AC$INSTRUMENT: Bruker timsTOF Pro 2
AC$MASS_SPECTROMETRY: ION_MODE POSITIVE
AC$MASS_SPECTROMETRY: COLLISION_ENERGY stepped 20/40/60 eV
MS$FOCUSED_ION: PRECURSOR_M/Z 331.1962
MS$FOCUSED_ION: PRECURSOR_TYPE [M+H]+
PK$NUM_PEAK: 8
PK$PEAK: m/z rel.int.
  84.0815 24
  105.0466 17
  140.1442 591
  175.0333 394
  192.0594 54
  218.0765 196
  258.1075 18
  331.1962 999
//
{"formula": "C18H26N4S", "smiles": "CC1(C)CC(NCc2csc(-c3ccccn3)n2)CC(C)(C)N1"}
